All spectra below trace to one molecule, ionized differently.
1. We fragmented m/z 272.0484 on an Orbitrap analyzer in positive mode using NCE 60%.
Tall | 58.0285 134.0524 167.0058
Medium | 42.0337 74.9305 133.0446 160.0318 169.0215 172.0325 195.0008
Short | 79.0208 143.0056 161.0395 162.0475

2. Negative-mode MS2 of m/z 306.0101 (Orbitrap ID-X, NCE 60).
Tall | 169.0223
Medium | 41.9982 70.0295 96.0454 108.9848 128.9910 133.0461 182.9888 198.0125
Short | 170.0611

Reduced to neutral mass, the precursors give 271.0411 from 272.0484 as [M+H]+, 271.0407 from 306.0101 as [M+Cl]-.
Which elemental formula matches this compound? C12H11ClFNO3
Which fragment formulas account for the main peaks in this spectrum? from the [M+H]+ precursor, 172.0325 C8H8ClFN+, 167.0058 C9H5ClF+, 134.0524 C9H7F+, 133.0446 C9H6F+, 58.0285 C2H4NO+
What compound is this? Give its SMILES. CN1C(=O)CC(C(=O)O)C1c1ccc(Cl)c(F)c1
Name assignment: 2-(4-chloro-3-fluorophenyl)-1-methyl-5-oxopyrrolidine-3-carboxylic acid
